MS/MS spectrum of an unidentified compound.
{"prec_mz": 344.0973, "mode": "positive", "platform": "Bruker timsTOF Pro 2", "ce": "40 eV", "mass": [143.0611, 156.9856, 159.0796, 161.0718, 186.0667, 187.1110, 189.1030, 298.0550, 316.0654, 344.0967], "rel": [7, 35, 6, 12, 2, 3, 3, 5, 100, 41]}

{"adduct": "[M+H]+", "precursor_ion": "C18H16ClFN3O+", "neutral_losses": "C2H4 (ethylene) to 316.0654", "formula": "C18H15ClFN3O", "rdbe": "12", "groups": "amide, benzene ring, imidazole, aryl fluoride, aryl chloride", "smiles": "CCn1ccnc1-c1cccc(NC(=O)c2cccc(Cl)c2F)c1"}
